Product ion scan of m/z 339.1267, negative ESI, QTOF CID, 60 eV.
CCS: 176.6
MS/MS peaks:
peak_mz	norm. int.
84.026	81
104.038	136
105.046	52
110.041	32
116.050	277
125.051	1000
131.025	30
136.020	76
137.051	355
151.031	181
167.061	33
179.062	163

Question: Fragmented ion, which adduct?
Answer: [M-H]-
Question: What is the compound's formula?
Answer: C18H17FN4O2
Question: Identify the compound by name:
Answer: N-(3-{[(5-benzyl-1,3,4-oxadiazol-2-yl)methyl]amino}-4-fluorophenyl)acetamide
Question: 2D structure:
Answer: N(Cc1nnc(Cc2ccccc2)o1)c1cc(NC(C)=O)ccc1F
